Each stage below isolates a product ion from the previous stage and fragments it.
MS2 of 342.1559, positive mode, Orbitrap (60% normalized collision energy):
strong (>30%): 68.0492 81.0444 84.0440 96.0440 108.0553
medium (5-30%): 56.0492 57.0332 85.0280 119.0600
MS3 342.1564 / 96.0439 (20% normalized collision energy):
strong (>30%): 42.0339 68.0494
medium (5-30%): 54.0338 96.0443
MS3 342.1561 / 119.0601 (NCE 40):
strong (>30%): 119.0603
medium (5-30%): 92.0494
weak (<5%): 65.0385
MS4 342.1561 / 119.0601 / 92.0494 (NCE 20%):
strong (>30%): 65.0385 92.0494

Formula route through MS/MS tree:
C17H20N5O3+, minus C12H14N4O2 gives C5H6NO+
C17H20N5O3+, minus C10H13N3O3 gives C7H7N2+, minus CHN gives C6H6N+
1. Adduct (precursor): [M+H]+
2. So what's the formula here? C17H19N5O3
3. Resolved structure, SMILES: COC(=O)C(C)(Cn1cnc2ccccc21)NC(=O)Cn1cccn1
